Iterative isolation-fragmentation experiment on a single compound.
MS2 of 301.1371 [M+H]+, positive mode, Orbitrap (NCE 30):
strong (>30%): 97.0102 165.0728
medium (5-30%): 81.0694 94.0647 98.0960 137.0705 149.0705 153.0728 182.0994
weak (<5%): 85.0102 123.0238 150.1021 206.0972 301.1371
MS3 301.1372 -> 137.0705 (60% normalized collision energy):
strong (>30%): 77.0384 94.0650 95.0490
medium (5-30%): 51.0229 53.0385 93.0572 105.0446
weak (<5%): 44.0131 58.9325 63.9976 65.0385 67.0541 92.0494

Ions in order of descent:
C17H21N2OS+ -(C10H12S)-> C7H9N2O+
formula: C17H20N2OS
smiles: O=C(NCC1(c2cccs2)CCCC1)Nc1ccccc1
